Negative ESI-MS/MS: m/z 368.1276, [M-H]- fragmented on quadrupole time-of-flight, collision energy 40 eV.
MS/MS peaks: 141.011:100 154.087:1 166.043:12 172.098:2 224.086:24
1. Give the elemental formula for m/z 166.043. C9H9ClN-
2. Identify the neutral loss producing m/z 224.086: C6H8O4
3. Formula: C18H24ClNO5
4. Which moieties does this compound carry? carboxylic acid, amide, benzene ring, aryl chloride
5. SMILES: Cc1cc(OC(C)C(=O)N(CCC(=O)O)C2CCOCC2)ccc1Cl
